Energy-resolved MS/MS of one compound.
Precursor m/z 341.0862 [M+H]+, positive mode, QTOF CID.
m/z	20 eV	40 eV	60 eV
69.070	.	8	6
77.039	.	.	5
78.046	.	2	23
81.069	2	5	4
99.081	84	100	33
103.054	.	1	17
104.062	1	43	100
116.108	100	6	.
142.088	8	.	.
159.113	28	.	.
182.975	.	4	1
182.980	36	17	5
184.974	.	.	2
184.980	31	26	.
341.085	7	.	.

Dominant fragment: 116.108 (C6H14NO+) at low energy, 104.062 (C8H8+) at high energy.
So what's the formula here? C15H21BrN2O2
Putative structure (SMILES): CC(NC(=O)NCC1CCOCC1)c1ccc(Br)cc1
